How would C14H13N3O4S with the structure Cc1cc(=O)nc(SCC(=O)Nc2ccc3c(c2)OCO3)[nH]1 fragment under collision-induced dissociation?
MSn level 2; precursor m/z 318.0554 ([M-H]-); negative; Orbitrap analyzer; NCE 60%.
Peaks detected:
{"ms2": [[133.0403, 100], [161.0351, 63], [57.9752, 56, "CNS-"], [141.0123, 48, "C5H5N2OS-"], [132.0324, 39], [215.0694, 32], [109.0403, 30, "C5H5N2O-"], [155.0279, 19, "C6H7N2OS-"], [216.0773, 17], [244.0722, 13], [107.0246, 11, "C5H3N2O-"], [41.9981, 10, "CNO-"], [81.0453, 4, "C4H5N2-"], [214.0616, 4], [114.9854, 3], [153.0120, 3, "C6H5N2OS-"], [125.0352, 2], [181.0070, 2, "C7H5N2O2S-"], [122.0477, 2]]}
